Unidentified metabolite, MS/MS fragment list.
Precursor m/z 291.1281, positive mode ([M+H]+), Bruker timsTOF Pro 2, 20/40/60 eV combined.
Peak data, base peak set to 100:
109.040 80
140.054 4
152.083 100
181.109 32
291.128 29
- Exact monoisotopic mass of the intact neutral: 290.1201
- Ion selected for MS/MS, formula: C14H19N4OS+
- Which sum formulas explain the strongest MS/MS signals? 181.109 C8H13N4O+, 152.083 C7H10N3O+, 140.054 C7H10NS+, 109.040 C5H5N2O+
- formula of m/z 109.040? C5H5N2O+
- Going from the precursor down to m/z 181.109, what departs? C6H6S
- Top-ranked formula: C14H18N4OS
- Total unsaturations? 8
- What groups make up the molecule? amide, tertiary amine, thiophene, pyrazole
- Inferred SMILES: Cn1nccc1C(=O)NCCN1CCc2sccc2C1
